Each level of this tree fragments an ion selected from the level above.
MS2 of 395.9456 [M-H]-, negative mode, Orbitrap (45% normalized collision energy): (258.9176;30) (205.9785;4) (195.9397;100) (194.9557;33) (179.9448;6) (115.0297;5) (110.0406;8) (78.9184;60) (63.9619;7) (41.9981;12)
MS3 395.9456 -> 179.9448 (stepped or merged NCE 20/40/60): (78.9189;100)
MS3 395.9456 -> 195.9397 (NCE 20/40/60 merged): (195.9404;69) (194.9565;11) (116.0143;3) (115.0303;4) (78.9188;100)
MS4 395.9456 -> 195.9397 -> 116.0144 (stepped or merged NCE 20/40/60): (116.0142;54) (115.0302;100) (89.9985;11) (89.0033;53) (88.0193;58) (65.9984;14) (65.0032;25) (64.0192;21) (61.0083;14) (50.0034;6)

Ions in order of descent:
C14H8BrFN3O3S- -(C7H5FN2O3S)-> C7H3BrN-
Chemical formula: C14H9BrFN3O3S
Give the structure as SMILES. C(C(=O)NS(=O)(=O)c1cc(Br)cc(C#N)c1)c1ccc(F)cn1
